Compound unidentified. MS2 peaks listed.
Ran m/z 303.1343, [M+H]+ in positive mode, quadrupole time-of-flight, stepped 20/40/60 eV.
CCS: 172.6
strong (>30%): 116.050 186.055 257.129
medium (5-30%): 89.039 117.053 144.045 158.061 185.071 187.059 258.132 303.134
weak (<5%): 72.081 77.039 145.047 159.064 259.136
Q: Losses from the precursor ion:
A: CH2O2 (formic acid (or H2O + CO)) to 257.129
Q: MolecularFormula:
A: C16H18N2O4
Q: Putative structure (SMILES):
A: O=C(NC(C)(CC)C(=O)O)c1nc(-c2ccccc2)oc1C
